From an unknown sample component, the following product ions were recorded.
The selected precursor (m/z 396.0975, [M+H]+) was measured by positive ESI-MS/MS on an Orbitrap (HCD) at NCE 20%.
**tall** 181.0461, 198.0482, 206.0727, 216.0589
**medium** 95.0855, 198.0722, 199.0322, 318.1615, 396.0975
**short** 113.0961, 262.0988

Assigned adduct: [M+H]+. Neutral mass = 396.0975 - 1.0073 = 395.0902 Da.
Accurate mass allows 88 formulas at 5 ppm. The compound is C20H17ClF3NO2 (+0.6 ppm, 11 rings plus double bonds).
Formulas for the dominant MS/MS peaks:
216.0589 C10H12ClFNO+, loss of C10H6F2O
206.0727 C12H13ClN+, loss of C8H5F3O2
199.0322 C10H9ClFO+, loss of C10H9F2NO
198.0722 C10H10F2NO+, loss of C10H8ClFO
198.0482 C10H10ClFN+, loss of C10H8F2O2
181.0461 C10H7F2O+, loss of C10H11ClFNO
Give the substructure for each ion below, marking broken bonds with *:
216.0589 *NC1CCOC1c1ccc(Cl)c(F)c1
199.0322 *C1CCOC1c1ccc(Cl)c(F)c1
198.0722 *NC(=O)C1CC1c1c(F)cccc1F
181.0461 *C(=O)C1CC1c1c(F)cccc1F
Output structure c1(C2CC2C(=O)NC2CCOC2c2ccc(Cl)c(F)c2)c(F)cccc1F, formula C20H17ClF3NO2.
